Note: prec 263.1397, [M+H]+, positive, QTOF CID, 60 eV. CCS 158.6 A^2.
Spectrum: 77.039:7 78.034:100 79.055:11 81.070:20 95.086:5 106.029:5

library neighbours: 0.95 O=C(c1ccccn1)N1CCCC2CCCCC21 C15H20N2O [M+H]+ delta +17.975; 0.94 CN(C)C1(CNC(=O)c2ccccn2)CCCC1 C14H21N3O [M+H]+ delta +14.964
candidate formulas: C14H18N2O3 (+2.6 ppm), C12H23O4P (-3.7 ppm), C13H23ClO3 (-4.4 ppm), C8H19N6O2P (+6.5 ppm), C9H18F4N2O2 (+7.6 ppm); 13 CHNOPSFCl formulas within 10 ppm
formula: C14H18N2O3
fragments: 106.029 C6H4NO+, 95.086 C7H11+, 81.070 C6H9+, 79.055 C6H7+, 78.034 C5H4N+, 77.039 C6H5+
smiles: O=C(O)CC1(NC(=O)c2ccccn2)CCCCC1
